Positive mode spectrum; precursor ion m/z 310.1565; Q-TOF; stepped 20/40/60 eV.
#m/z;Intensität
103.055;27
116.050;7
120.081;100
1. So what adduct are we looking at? [M+H]+
2. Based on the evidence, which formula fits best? C18H19N3O2
3. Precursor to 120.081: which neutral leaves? C10H10N2O2
4. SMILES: COC(CNC(=O)NCc1ccc(C#N)cc1)c1ccccc1
